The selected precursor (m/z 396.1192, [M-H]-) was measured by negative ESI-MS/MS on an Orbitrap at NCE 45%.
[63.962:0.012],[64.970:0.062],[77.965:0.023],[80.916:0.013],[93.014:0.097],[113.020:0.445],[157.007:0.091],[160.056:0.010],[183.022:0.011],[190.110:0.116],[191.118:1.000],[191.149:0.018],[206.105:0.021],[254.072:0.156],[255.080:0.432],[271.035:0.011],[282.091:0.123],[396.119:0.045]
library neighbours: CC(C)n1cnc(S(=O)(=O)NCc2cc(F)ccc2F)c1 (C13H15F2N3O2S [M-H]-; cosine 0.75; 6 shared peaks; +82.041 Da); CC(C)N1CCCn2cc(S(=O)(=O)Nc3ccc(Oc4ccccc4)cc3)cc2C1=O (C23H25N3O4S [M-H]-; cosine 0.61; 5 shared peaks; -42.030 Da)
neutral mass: 397.1272
candidate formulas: C13H22ClF2N7OS (+0.4 ppm), C18H21F2N3O3S (-1.7 ppm), C13H25ClN5O5P (-4.3 ppm); 72 CHNOPSFCl formulas within 5 ppm
formula: C18H21F2N3O3S
smiles: CC(C)CN1CCn2cc(S(=O)(=O)NCc3ccc(F)cc3F)cc2C1=O
